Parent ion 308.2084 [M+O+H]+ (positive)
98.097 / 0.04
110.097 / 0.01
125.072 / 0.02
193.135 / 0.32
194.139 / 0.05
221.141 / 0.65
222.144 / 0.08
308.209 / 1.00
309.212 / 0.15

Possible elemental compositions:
C15H25N5O (+1.0 ppm), C15H33NS2 (+2.6 ppm), C12H26FN5O2 (-2.9 ppm), C14H30ClN3O (-5.3 ppm), C14H29NO5 (+5.6 ppm); 6 CHNOPSFCl formulas within 10 ppm
What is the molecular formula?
C15H25N5O
Determine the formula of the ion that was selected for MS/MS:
C15H26N5O2+
Q: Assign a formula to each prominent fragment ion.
221.141 C11H17N4O+, 193.135 C11H17N2O+, 98.097 C6H12N+
Resolved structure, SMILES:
Cn1nncc1CC(=O)N1CCCC(N2CCCC2)CC1
Which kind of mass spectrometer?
Bruker timsTOF Pro 2
Collision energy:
20 eV
CCS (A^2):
163.4
